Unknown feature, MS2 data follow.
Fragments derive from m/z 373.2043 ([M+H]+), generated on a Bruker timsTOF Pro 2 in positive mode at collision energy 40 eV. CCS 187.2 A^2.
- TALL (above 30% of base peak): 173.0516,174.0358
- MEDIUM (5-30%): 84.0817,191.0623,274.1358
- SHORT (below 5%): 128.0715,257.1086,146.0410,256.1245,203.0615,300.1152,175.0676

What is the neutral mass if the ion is [M+H]+? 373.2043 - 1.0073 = 372.1970 Da.
63 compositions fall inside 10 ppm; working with C20H25FN4O2 (+2.3 ppm; RDBE 10).
Identify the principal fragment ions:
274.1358 C15H17FN3O+, loss of C5H9NO
191.0623 C10H8FN2O+, loss of C10H18N2O
174.0358 C10H5FNO+, loss of C10H21N3O
173.0516 C10H6FN2+, loss of C10H20N2O2
84.0817 C5H10N+, loss of C15H16FN3O2; tetrahydropyridinium (piperidine type)
Identity: N-[1-(tert-butylcarbamoyl)piperidin-4-yl]-6-fluoroquinoline-8-carboxamide, C20H25FN4O2, structure CC(C)(C)NC(=O)N1CCC(NC(=O)c2cc(F)cc3cccnc23)CC1.
